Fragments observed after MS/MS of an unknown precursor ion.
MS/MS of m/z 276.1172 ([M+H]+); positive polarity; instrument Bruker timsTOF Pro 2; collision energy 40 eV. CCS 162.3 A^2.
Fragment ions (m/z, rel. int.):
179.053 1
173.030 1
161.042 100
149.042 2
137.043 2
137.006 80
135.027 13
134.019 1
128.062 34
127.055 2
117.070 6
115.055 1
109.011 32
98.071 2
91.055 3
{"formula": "C14H17N3OS", "smiles": "Cc1cc(NC(=O)c2ccccc2SC(C)C)[nH]n1"}
